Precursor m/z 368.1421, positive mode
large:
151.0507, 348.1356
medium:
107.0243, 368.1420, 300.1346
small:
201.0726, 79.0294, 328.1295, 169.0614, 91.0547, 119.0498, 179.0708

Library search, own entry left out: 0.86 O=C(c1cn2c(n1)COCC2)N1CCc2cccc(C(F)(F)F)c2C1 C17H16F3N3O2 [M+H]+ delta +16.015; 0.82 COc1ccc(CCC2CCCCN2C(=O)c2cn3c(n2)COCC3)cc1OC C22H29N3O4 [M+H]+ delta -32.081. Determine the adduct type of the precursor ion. [M+H]+. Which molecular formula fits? C17H19F2N3O4. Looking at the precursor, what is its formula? C17H20F2N3O4+. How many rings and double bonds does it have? 9. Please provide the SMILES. COc1ccc(CCNC(=O)c2cn3c(n2)COCC3)cc1OC(F)F. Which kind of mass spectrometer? Bruker timsTOF Pro 2. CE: 20/40/60 eV combined. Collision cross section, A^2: 178.9.
